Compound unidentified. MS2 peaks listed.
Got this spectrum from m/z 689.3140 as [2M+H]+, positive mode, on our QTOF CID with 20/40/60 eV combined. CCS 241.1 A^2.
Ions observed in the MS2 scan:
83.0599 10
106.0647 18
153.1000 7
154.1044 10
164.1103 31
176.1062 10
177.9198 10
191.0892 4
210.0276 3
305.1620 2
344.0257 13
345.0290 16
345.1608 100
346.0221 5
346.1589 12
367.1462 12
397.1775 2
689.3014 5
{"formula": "C19H21FN2O3", "smiles": "COc1cc(C(=O)NCc2ccc(NC(=O)C(C)C)cc2)ccc1F", "name": "4-fluoro-3-methoxy-N-{[4-(2-methylpropanamido)phenyl]methyl}benzamide"}
